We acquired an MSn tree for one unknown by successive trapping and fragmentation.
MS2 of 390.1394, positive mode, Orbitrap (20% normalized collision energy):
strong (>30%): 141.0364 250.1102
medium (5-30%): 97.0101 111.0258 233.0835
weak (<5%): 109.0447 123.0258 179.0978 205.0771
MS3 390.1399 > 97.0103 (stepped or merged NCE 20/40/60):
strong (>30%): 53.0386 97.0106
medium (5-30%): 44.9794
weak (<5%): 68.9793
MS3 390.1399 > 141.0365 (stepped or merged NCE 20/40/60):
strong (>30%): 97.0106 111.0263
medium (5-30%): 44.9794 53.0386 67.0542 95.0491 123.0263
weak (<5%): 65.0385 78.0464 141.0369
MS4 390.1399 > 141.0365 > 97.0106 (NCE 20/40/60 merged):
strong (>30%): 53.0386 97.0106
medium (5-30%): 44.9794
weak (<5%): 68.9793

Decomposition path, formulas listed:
C18H21FN5O2S+ -(C13H16FN5O2)-> C5H5S+
C18H21FN5O2S+ -(C11H12FN5O)-> C7H9OS+ -(C2H4O)-> C5H5S+
- In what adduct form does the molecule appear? [M+H]+
- Predicted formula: C18H20FN5O2S
- Proposed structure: C(O)CC(NC(=O)Nc1nnn(Cc2ccccc2F)c1C)c1cccs1
